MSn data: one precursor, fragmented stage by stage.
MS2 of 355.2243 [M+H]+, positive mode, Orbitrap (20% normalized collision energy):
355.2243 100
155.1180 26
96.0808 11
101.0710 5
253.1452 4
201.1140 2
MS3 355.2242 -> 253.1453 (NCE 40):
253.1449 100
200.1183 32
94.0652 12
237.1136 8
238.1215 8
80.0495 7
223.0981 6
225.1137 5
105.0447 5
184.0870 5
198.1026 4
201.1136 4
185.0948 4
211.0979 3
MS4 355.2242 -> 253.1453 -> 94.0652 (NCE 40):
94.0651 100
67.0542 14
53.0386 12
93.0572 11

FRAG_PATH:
C19H27N6O+ -(C4H10N2O)-> C15H17N4+ -(C9H9N3)-> C6H8N+
Chemical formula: C19H26N6O
Connectivity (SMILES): CCc1cc(NC2CCN(CC(=O)NC)CC2)nc(-c2ccncc2)n1
